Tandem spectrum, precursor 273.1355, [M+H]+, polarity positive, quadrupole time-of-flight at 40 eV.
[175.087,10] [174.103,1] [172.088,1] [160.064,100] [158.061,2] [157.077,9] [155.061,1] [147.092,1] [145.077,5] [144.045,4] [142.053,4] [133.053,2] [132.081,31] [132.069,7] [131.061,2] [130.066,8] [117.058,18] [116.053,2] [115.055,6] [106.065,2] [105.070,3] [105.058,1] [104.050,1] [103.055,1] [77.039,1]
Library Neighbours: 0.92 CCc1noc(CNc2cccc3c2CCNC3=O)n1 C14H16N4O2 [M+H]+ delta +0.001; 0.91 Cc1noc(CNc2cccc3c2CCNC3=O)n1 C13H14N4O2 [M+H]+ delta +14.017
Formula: C14H16N4O2
Smiles: CCc1nc(CNc2cccc3c2CCNC3=O)no1
